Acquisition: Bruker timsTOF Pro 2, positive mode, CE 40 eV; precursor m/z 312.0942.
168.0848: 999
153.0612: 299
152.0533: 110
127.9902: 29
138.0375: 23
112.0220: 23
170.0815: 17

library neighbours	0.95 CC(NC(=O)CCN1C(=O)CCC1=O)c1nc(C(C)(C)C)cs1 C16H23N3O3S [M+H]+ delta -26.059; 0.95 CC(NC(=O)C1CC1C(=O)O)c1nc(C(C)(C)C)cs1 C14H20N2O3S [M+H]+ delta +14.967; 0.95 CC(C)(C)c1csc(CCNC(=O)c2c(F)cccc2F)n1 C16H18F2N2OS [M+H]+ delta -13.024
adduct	[M+H]+
neutral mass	311.0859
formula	C14H18ClN3OS
smiles	CC(NC(=O)c1cc(Cl)c[nH]1)c1nc(C(C)(C)C)cs1
name	N-[1-(4-tert-butyl-1,3-thiazol-2-yl)ethyl]-4-chloro-1H-pyrrole-2-carboxamide
